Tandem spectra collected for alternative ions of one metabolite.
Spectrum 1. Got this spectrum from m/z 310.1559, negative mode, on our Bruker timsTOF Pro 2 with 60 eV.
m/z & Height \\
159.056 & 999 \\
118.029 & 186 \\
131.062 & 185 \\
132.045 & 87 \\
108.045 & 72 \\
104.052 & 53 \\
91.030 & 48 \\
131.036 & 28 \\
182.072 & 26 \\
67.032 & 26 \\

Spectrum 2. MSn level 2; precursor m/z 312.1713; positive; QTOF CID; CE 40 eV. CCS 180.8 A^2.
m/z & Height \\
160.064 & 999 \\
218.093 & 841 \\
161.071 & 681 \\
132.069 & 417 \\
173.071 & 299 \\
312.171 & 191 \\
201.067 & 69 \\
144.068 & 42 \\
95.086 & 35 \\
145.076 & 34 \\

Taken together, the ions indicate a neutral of 311.1632 from 310.1559 as [M-H]-, 311.1640 from 312.1713 as [M+H]+.
{"formula": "C18H21N3O2", "fragments": "from the [M-H]- precursor, 159.056 C9H7N2O-, 132.045 C8H6NO-, 131.062 C8H7N2-, 118.029 C7H4NO-, 108.045 C6H6NO-", "smiles": "c1ccc(-n2ccnc2)cc1OCC(=O)NC(C1CC1)C1CC1"}
